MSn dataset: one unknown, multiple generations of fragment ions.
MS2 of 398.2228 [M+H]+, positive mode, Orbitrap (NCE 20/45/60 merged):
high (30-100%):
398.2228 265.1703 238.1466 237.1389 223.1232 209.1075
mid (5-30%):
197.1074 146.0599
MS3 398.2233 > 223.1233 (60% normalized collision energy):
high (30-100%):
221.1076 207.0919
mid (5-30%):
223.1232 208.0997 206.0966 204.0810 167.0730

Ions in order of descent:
C26H28N3O+ -(C11H13NO)-> C15H15N2+
1. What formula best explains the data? C26H27N3O
2. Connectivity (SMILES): CC1(C)CCN(CCOc2ccc3[nH]ccc3c2)c2ccc(-c3cccnc3)cc21
3. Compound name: STAT5-IN-2
